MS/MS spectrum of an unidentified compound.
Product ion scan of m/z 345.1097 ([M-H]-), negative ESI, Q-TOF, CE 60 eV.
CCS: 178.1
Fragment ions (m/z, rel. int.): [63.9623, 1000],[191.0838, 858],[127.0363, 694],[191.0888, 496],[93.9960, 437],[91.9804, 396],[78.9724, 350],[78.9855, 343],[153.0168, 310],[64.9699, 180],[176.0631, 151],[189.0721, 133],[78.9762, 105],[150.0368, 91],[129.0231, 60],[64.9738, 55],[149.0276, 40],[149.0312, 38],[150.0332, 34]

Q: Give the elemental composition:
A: C15H20F2N2O3S
Q: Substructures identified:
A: amide, sulfonamide, benzene ring, piperidine, aryl fluoride
Q: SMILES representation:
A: CS(=O)(=O)NCC1CCCN(C(=O)Cc2c(F)cccc2F)C1
